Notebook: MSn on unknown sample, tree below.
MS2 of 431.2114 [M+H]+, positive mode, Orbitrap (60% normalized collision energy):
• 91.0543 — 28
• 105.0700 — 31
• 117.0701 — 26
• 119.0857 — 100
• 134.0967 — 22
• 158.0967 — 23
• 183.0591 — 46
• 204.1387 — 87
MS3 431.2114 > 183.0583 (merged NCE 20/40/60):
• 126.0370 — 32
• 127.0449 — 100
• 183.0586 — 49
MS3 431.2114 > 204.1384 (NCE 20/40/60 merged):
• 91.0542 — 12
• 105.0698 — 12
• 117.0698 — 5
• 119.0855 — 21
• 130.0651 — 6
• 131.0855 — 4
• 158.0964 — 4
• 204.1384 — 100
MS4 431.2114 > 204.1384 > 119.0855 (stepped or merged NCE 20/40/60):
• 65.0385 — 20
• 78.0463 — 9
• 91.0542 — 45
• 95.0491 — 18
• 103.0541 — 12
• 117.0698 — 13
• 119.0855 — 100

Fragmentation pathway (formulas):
C22H31N4O3S+ -(C14H20N2O2)-> C8H11N2OS+
C22H31N4O3S+ -(C9H13N3O2S)-> C13H18NO+ -(C4H7NO)-> C9H11+
- What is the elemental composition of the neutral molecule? C22H30N4O3S
- Structure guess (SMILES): Cc1ccc(C(CN2CCOCC2)NC(=O)C(=O)NCCc2sc(C)nc2C)cc1
